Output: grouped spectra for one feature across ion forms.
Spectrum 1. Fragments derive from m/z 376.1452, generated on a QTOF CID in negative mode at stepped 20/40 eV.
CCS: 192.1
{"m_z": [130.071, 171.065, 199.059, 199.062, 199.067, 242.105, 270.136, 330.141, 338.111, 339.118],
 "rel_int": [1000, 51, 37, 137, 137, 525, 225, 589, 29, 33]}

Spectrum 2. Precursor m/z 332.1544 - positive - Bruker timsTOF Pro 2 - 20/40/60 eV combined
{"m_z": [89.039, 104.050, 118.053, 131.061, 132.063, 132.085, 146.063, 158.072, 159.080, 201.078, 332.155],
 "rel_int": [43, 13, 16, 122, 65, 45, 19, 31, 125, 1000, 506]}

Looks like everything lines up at 331.1470 from 376.1452 as [M+HCOO]-, 331.1471 from 332.1544 as [M+H]+ neutral.
1. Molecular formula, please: C16H21N5OS
2. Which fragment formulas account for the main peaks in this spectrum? from the [M+HCOO]- precursor, 330.141 C16H20N5OS-; 270.136 C14H16N5O-; 242.105 C12H12N5O-; 130.071 C6H12NS-
3. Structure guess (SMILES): CCC1CN(C(=O)NCc2ccc(-n3cncn3)cc2)CCS1
4. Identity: 2-ethyl-N-{[4-(1H-1,2,4-triazol-1-yl)phenyl]methyl}thiomorpholine-4-carboxamide
